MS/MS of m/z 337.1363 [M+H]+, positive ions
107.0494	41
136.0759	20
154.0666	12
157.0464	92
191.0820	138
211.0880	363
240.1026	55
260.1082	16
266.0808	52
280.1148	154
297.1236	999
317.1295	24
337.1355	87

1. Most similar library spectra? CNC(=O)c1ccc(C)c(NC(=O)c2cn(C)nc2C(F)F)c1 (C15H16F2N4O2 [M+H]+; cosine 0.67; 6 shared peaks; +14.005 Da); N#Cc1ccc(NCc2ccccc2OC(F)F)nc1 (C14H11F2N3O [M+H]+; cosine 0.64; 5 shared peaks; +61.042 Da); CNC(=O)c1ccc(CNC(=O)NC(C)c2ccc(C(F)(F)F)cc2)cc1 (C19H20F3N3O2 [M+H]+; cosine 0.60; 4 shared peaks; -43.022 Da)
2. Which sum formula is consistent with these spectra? C17H18F2N2O3
3. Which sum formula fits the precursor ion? C17H19F2N2O3+
4. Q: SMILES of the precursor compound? CNC(=O)c1ccc(OC)c(NCc2ccccc2OC(F)F)c1
5. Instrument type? Bruker timsTOF Pro 2
6. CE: 20 eV
7. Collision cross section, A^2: 171.7
